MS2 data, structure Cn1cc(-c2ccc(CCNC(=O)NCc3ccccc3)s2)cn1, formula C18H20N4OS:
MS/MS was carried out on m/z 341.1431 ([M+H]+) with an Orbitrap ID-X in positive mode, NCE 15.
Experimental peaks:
BIG PEAKS (above 30% of base peak)	191.064 [C10H11N2S+], 208.090 [C10H14N3S+]
MID-SIZE PEAKS (5-30%)	91.054 [C7H7+], 108.081 [C7H10N+], 234.070 [C11H12N3OS+], 324.116 [C18H18N3OS+], 341.143 [C18H21N4OS+]
SMALL PEAKS (below 5%)	281.111
